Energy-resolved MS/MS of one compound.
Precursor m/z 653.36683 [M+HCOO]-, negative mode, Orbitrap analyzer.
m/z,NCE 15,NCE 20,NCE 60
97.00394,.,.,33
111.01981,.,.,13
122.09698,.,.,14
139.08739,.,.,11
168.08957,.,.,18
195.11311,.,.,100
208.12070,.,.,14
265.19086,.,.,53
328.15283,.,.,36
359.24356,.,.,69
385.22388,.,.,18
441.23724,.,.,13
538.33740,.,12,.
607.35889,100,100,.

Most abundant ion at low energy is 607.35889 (C33H47N6O5-); at high energy it is 195.11311 (C10H15N2O2-).
fragments: 607.35889 C33H47N6O5-, 538.33740 C30H44N5O4-, 385.22388 C21H29N4O3-, 265.19086 C15H25N2O2-, 195.11311 C10H15N2O2-, 139.08739 C7H11N2O-, 122.09698 C8H12N-, 111.01981 C4H3N2O2-
formula: C33H48N6O5
smiles: CCC(C)C(NC(=O)C(CC1CCCCC1)NC(=O)c1ccno1)C(=O)NCc1cccc(C(=O)N2CCC(CN)CC2)c1
